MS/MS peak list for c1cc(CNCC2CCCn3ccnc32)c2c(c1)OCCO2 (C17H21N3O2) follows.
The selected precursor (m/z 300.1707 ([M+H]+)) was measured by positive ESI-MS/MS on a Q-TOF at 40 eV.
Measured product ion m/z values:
mz,intensity,formula
149.060,100,C9H9O2+
123.092,10,C7H11N2+
77.039,5,C6H5+
121.067,5,
91.054,5,C7H7+
93.070,4,C7H9+
105.034,4,C7H5O+
103.054,4,C8H7+
